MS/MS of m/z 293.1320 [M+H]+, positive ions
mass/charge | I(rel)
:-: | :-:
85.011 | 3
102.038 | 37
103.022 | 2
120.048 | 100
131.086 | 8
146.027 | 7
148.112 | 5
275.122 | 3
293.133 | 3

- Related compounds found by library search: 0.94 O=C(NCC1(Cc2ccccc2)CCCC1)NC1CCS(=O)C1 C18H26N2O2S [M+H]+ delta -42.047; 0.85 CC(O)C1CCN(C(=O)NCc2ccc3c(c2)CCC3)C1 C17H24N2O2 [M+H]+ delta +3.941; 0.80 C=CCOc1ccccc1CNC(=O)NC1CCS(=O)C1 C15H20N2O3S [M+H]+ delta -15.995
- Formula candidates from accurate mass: C15H20N2O2S (+0.6 ppm), C16H21O3P (+6.5 ppm), C8H20F3N4O2P (-9.8 ppm); 30 CHNOPSFCl formulas within 10 ppm
- Suggest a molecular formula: C15H20N2O2S
- Write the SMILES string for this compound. CC1c2ccccc2CC1NC(=O)NC1CCS(=O)C1
- Which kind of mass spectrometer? Bruker timsTOF Pro 2
- Which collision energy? 20 eV
- Collision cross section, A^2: 251.5
